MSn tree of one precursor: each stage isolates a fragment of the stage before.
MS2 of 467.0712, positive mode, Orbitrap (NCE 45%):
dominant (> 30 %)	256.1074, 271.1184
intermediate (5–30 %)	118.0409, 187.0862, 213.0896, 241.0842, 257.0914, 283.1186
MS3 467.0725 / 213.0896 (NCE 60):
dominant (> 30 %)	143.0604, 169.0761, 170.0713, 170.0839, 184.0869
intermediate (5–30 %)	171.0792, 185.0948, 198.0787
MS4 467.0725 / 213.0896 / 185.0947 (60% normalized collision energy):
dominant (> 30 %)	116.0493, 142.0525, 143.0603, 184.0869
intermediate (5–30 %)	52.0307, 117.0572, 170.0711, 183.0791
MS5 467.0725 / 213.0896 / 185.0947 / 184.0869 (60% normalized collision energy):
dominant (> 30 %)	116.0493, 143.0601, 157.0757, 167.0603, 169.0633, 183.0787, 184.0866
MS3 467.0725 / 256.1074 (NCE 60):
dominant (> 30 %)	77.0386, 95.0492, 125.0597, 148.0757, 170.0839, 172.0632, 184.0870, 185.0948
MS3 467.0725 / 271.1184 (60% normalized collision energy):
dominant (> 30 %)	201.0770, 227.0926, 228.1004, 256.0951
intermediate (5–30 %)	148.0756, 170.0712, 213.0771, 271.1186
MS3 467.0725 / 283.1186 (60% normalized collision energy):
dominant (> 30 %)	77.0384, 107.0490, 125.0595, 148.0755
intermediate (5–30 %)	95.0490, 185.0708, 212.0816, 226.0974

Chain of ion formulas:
C22H20BrN4O3+, minus C8H5BrO gives C14H15N4O2+
C22H20BrN4O3+, minus C7H5BrO gives C15H15N4O2+
Adduct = [M+H]+
Formula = C22H19BrN4O3
Smiles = COc1cccc(-n2nc3c(=O)n(CC(=O)c4ccc(Br)cc4)nc(C)c3c2C)c1
